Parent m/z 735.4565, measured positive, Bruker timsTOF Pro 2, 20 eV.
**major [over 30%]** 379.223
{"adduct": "[2M+Na]+", "formula": "C19H28N6O", "fragments": "379.223 C19H28N6NaO+"}
